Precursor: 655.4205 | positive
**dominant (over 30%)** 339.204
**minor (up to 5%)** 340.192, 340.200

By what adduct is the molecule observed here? [2M+Na]+. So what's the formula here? C19H28N2O2. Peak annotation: 339.204 C19H28N2NaO2+. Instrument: Bruker timsTOF Pro 2. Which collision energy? 20 eV. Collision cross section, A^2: 256.5.
